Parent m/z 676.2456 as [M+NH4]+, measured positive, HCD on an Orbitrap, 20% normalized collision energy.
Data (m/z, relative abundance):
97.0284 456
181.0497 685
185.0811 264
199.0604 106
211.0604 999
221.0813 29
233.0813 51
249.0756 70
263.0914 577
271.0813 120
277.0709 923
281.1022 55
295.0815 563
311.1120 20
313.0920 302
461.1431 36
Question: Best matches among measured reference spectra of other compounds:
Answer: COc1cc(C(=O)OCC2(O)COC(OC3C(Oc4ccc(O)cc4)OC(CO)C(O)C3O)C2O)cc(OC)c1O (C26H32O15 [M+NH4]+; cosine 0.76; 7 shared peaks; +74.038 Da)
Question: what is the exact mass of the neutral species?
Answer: 658.2109
Question: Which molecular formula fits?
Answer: C29H38O17
Question: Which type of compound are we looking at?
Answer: Phenylpropanoids and polyketides > Tannins > Hydrolyzable tannins
Question: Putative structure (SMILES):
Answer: COc1cc(CO)cc(OC)c1OC1OC(COC2OCC(O)(COC(=O)c3cc(OC)c(O)c(OC)c3)C2O)C(O)C(O)C1O
